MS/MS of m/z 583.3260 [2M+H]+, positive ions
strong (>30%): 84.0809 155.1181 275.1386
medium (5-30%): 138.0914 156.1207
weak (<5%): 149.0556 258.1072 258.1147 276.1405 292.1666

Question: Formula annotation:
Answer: C15H21N3O3
Question: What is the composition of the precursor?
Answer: C30H43N6O6+
Question: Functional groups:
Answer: amide; primary amine; benzene ring; piperidine
Question: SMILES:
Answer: O=C(N)c1ccc(OCCC(=O)N2CCCC(N)C2)cc1
Question: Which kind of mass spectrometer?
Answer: Bruker timsTOF Pro 2
Question: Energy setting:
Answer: 60 eV
Question: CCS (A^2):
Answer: 222.1
